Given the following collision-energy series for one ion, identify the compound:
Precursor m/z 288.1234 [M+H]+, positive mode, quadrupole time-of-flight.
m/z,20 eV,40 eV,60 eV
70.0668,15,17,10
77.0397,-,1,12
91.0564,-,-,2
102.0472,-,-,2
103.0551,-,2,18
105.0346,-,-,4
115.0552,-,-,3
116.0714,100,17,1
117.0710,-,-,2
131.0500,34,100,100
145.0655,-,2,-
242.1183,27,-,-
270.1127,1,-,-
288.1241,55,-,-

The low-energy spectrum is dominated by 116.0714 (C5H10NO2+), the high-energy spectrum by 131.0500 (C9H7O+).
1. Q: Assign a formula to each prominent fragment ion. 242.1183 C15H16NO2+, 131.0500 C9H7O+, 116.0714 C5H10NO2+, 103.0551 C8H7+, 77.0397 C6H5+, 70.0668 C4H8N+
2. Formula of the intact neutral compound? C16H17NO4
3. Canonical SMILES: O=C(O)C1CCCN1C(=O)CCc1cc2ccccc2o1
